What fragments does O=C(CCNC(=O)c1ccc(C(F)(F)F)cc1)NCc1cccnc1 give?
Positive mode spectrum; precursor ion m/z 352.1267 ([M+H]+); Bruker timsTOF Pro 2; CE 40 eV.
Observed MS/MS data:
up to 5%:
80.049
5 to 30%:
92.050 109.076 145.027 163.087 190.048
over 30%:
173.022
CCS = 174.9
